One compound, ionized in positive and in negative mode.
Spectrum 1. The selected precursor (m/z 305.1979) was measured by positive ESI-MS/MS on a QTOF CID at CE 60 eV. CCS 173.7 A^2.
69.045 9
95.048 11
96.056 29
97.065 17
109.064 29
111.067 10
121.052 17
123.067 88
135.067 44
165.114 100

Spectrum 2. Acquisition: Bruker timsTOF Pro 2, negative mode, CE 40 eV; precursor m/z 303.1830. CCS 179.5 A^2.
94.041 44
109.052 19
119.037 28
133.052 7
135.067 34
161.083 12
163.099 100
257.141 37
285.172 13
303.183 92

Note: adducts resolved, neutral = 304.1906 from 305.1979 as [M+H]+, 304.1903 from 303.1830 as [M-H]-.
Deduce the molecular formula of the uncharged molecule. C16H24N4O2
Note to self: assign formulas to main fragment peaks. from the [M-H]- precursor, 257.141 C14H17N4O-; 163.099 C8H11N4-; 135.067 C6H7N4-; 119.037 C5H3N4-; 94.041 C4H4N3-
Write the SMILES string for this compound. O=C(CCC1CCCOC1)Nc1cncnc1N1CCCC1
